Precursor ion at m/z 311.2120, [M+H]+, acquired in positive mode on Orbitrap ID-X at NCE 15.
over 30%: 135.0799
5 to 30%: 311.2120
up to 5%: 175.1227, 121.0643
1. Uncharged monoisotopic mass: 310.2045
2. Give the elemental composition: C20H26N2O
3. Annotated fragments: 135.0799 C9H11O+
4. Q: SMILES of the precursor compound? COc1ccc(CN2CCN(c3ccccc3C)CC2)cc1C
